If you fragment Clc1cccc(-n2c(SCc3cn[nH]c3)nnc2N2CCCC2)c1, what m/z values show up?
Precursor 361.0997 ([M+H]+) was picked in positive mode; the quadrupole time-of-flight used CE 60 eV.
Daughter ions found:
97.077 [999]
127.019 [765]
151.006 [759]
152.014 [619]
165.022 [963]
207.069 [727]
239.016 [665]
281.062 [897]
